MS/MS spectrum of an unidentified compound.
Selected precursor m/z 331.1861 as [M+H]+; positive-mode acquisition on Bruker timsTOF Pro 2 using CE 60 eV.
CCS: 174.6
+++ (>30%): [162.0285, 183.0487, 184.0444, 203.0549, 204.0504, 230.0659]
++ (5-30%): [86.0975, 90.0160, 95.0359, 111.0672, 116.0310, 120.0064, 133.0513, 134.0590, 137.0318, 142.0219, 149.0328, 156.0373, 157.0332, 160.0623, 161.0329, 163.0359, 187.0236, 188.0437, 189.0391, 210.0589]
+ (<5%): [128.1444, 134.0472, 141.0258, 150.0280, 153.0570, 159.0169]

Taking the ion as [M+H]+, the neutral mass is 331.1861 - 1.0073 = 330.1788 Da.
10 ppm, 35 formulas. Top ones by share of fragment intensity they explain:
C15H26N2O6 -0.8 ppm, 76%
C9H27FN8S2 +1.2 ppm, 85%
C14H21F3N6 +2.6 ppm, 96%
Top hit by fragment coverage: C14H21F3N6 [+2.6 ppm, RDBE 6]
Which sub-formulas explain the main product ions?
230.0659 C8H7F3N5+, loss of C6H15N
204.0504 C6H5F3N5+, loss of C8H17N
189.0391 C6H4F3N4+, loss of C8H18N2
187.0236 C6H2F3N4+, loss of C8H20N2
184.0444 C6H4F2N5+, loss of C8H18FN
183.0487 C7H5F2N4+, loss of C7H17FN2
160.0623 C7H6N5+, loss of C7H16F3N
133.0513 C6H5N4+, loss of C8H17F3N2
86.0975 C5H12N+, loss of C9H10F3N5
Suggested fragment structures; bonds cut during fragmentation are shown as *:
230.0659 *CCNc1cc(C(F)(F)F)nc2ncnn12
204.0504 *Nc1cc(C(F)(F)F)nc2ncnn12
189.0391 *c1cc(C(F)(F)F)nc2ncnn12
187.0236 *c1cc(C(F)(F)F)nc2ncnn12
Record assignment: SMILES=CC(C)N(CCNc1cc(C(F)(F)F)nc2ncnn12)C(C)C; formula=C14H21F3N6
